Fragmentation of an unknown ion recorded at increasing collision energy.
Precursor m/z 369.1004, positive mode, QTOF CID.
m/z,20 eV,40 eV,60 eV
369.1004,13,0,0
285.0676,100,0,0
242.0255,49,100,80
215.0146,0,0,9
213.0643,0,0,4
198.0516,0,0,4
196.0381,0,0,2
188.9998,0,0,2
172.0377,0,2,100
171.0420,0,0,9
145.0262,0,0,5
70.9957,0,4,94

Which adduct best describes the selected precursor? [M+H]+. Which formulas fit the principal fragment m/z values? 285.0676 C13H12F3N2S+, 242.0255 C11H7F3NS+. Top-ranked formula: C16H15F3N4OS. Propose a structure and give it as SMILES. Cc1nc(CN(C)Cc2csc(-c3ccc(C(F)(F)F)cc3)n2)no1.
